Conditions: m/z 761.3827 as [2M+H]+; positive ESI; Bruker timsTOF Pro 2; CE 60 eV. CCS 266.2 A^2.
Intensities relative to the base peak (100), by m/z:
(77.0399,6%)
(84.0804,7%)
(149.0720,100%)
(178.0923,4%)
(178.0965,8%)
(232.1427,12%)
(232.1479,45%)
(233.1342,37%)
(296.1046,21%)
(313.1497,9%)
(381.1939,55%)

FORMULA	C18H28N4O3S
DIAGNOSTIC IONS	84.0804 = tetrahydropyridinium (piperidine type)
SMILES	C1CCCC1NS(=O)(=O)C1CCCN(C(=O)c2[nH]nc3c2CCCC3)C1
